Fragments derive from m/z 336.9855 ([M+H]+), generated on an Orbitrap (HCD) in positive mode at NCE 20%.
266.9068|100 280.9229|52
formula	C10H13BrN2O4S
class	Organoheterocyclic compounds > Azoles > Thiazoles
groups	ester, methoxy, carbamate, thiazole, aryl bromide
smiles	CC(C)(C)OC(=O)Nc1nc(C(=O)OC)c(Br)s1
